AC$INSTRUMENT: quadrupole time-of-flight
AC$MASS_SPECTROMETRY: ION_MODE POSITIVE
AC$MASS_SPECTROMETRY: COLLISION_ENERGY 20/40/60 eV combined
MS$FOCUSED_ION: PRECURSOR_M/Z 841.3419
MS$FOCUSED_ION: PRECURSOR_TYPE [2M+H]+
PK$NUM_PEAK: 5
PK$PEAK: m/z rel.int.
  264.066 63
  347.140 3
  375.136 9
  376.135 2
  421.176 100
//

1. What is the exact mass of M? 420.1685
2. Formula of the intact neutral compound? C24H24N2O5
3. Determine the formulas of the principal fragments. 421.176 C24H25N2O5+, 264.066 C16H10NO3+
4. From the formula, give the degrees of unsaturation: 14
5. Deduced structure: CCOC(=O)C1CCCN(C(=O)c2cccc(CN3C(=O)c4ccccc4C3=O)c2)C1
